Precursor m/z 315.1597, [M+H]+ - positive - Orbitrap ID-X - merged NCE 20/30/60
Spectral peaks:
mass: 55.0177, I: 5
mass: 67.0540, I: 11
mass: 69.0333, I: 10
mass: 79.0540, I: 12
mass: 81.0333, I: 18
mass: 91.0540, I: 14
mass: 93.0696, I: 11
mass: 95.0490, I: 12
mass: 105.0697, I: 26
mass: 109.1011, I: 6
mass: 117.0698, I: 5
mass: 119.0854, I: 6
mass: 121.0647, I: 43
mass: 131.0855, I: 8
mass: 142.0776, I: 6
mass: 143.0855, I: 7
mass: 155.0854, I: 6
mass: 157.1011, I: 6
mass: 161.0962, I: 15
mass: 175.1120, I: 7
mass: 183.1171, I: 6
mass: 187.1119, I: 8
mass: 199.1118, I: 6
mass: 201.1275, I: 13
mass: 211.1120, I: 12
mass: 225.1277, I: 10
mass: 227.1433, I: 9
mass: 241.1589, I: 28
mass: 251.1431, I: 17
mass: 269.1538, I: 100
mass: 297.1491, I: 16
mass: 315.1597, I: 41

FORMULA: C19H22O4
CLASS: Prenol lipids / Diterpenoids
SMILES: CC1=CC(=O)CC2C1CCC(C)C21COC(c2ccoc2)C1=O
